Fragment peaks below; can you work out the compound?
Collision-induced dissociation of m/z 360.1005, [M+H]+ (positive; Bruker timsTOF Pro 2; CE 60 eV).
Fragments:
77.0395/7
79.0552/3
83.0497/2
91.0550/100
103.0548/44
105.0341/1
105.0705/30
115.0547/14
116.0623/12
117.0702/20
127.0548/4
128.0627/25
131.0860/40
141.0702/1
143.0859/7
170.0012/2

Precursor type [M+H]+; M(neutral) = 360.1005 - 1.0073 = 359.0932 Da.
Elemental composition C19H18ClNO4 (+2.2 ppm, RDBE 11), picked from 107 formulas within 10 ppm.
Main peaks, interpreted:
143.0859 C11H11+, loss of C8H8ClNO4
131.0860 C10H11+, loss of C9H8ClNO4
128.0627 C10H8+, loss of C9H11ClNO4
117.0702 C9H9+, loss of C10H10ClNO4
116.0623 C9H8+, loss of C10H11ClNO4
115.0547 C9H7+, loss of C10H12ClNO4
105.0705 C8H9+, loss of C11H10ClNO4
103.0548 C8H7+, loss of C11H12ClNO4
91.0550 C7H7+, loss of C12H12ClNO4
The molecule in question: N-(6-chloro-1,3-dioxaindan-5-yl)-4-phenyloxane-4-carboxamide (C19H18ClNO4), SMILES O=C(Nc1cc2c(cc1Cl)OCO2)C1(c2ccccc2)CCOCC1.
